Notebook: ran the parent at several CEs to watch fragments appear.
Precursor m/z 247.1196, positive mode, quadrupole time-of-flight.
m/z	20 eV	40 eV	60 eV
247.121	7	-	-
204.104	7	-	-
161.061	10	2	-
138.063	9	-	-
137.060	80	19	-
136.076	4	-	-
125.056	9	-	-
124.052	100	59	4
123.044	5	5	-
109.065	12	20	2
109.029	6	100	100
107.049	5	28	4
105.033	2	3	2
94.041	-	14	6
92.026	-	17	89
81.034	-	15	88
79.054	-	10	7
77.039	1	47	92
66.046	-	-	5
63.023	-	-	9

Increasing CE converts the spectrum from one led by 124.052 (C5H6N3O+) to one led by 109.029 (C6H5O2+).
Question: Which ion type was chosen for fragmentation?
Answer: [M+H]+
Question: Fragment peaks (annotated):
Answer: 137.060 C8H9O2+; 124.052 C5H6N3O+; 109.065 C7H9O+; 109.029 C6H5O2+; 107.049 C7H7O+; 94.041 C4H4N3+; 92.026 C4H2N3+; 81.034 C5H5O+
Question: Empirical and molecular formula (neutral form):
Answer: C12H14N4O2
Question: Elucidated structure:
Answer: COc1ccc(OCc2nnnn2C2CC2)cc1
